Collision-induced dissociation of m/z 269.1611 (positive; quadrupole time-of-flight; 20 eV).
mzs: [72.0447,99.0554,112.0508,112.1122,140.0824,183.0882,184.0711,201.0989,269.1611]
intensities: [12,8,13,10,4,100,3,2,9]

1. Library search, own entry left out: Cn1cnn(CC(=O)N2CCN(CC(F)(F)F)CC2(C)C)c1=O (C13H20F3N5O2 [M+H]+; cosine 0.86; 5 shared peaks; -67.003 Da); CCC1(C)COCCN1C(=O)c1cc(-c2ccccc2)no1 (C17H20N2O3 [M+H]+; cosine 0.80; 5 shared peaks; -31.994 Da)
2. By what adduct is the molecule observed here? [M+H]+
3. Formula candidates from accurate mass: C12H20N4O3 (+1.1 ppm), C7H21ClN8O (+4.2 ppm), C11H25ClN2O3 (-5.8 ppm), C12H20F4N2 (-9.1 ppm); 10 CHNOPSFCl formulas within 10 ppm
4. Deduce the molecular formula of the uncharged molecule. C12H20N4O3
5. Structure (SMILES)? CCC1(C)COCCN1C(=O)Cn1ncn(C)c1=O
